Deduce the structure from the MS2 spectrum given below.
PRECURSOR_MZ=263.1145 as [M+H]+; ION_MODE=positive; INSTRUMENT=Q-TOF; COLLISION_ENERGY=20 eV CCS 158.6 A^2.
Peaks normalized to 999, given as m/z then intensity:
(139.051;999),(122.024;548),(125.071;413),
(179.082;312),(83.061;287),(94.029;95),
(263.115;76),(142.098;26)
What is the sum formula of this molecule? C12H14N4O3. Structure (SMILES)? n1cccc(O)c1C(=O)NC(C)(C)c1noc(C)n1.
